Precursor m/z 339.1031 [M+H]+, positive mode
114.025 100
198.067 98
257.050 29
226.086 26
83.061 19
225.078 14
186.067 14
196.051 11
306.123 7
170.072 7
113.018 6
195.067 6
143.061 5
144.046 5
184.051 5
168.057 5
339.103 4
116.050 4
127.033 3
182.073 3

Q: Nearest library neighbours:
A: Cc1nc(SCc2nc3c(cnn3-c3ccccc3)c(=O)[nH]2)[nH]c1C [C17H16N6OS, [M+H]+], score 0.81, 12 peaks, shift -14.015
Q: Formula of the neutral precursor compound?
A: C16H14N6OS
Q: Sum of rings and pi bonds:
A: 13
Q: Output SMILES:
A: Cn1ccnc1SCc1nc2c(cnn2-c2ccccc2)c(=O)[nH]1
Q: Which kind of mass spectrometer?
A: Bruker timsTOF Pro 2
Q: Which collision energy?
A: 40 eV
Q: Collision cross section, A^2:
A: 173.2
